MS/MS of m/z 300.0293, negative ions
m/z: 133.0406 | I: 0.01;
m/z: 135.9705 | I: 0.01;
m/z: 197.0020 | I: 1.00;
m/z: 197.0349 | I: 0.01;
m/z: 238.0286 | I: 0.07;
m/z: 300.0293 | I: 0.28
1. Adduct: [M-H]-
2. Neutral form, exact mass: 301.0369
3. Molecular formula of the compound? C10H11N3O6S
4. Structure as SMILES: O=C(O)C(CO)NS(=O)(=O)c1ccc2[nH]c(=O)[nH]c2c1
5. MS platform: Orbitrap ID-X
6. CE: 20% (normalized)
